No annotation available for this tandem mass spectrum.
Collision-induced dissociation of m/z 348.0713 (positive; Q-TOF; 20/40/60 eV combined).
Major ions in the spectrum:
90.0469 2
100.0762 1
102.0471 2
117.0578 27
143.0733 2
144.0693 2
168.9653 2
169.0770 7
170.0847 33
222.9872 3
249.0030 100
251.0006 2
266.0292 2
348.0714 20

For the [M+H]+ case the neutral comes to 348.0713 - 1.0073 = 347.0640 Da.
Allowing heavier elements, C16H18BrN3O fits at +2.0 ppm (RDBE 9).
Fragment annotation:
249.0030 C11H10BrN2+, loss of C5H9NO
222.9872 C9H8BrN2+, loss of C7H11NO
170.0847 C11H10N2+, loss of C5H9BrNO
169.0770 C11H9N2+, loss of C5H10BrNO
Likely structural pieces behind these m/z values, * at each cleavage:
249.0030 *C(C)c1nc(-c2ccc(Br)cc2)c[nH]1
222.9872 *c1nc(-c2ccc(Br)cc2)c[nH]1
170.0847 *c1ccc(-c2c[nH]c(C(*)C)n2)cc1
169.0770 *c1ccc(-c2c[nH]c(C(*)C)n2)cc1
The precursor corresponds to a C16H18BrN3O species with structure C=CCCC(=O)NC(C)c1nc(-c2ccc(Br)cc2)c[nH]1.
Alternative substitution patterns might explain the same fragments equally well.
